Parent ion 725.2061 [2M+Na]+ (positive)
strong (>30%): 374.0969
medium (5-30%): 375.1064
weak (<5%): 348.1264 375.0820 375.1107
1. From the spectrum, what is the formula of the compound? C18H16F3NO3
2. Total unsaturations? 10
3. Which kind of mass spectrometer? Bruker timsTOF Pro 2
4. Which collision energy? 20 eV
5. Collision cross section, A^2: 247.0
